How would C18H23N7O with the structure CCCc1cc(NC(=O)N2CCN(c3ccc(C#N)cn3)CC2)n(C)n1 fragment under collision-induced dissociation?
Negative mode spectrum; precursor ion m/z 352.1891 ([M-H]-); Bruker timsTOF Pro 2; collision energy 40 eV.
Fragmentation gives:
strong (>30%): 118.041 187.099
medium (5-30%): 131.049 132.057
weak (<5%): 91.031 138.103 158.071
CCS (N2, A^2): 198.7
